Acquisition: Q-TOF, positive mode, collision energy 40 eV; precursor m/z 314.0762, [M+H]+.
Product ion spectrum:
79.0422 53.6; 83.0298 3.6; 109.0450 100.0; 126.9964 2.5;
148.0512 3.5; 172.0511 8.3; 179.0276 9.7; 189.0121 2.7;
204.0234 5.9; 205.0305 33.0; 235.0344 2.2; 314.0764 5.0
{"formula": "C16H12FN3OS", "smiles": "Fc1ccccc1Cn1ccsc1=NC(=O)c1cccnc1"}
